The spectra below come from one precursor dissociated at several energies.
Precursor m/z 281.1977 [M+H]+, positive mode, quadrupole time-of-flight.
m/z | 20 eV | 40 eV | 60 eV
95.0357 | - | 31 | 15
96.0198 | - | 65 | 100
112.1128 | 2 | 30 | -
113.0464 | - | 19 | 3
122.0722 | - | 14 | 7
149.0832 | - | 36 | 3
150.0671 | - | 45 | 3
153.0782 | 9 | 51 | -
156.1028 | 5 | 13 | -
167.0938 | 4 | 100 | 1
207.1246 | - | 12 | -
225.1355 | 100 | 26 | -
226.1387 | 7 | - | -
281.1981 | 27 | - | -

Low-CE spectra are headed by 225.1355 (C10H17N4O2+); high-CE spectra are headed by 96.0198 (C3H2N3O+).
MS2 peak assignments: 225.1355 C10H17N4O2+, 207.1246 C10H15N4O+, 167.0938 C7H11N4O+, 156.1028 C8H14NO2+, 153.0782 C6H9N4O+, 150.0671 C7H8N3O+, 149.0832 C7H9N4+, 122.0722 C6H8N3+
Write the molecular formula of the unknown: C14H24N4O2
Predicted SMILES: CC1COC(C)(C)CN1C(=O)c1ncn(C(C)(C)C)n1
